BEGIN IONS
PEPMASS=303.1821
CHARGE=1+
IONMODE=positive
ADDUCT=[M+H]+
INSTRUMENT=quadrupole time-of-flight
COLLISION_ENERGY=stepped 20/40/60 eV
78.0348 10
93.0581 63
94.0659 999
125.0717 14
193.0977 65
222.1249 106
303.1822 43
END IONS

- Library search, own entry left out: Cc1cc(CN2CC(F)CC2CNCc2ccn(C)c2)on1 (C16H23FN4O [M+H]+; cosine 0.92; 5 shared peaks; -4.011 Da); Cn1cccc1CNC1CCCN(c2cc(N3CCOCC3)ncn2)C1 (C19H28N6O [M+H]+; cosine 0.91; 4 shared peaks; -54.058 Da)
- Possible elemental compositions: C16H22N4O2 (+1.8 ppm), C13H23FN4O3 (-2.0 ppm), C15H27ClN2O2 (-4.2 ppm), C9H19FN10O (+6.9 ppm); 16 CHNOPSFCl formulas within 10 ppm
- Give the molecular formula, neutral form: C16H22N4O2
- Label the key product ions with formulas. 222.1249 C11H16N3O2+; 193.0977 C10H13N2O2+; 94.0659 C6H8N+; 93.0581 C6H7N+
- Assigned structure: CCn1ccnc1C1OCCC1C(=O)NCc1cccn1C
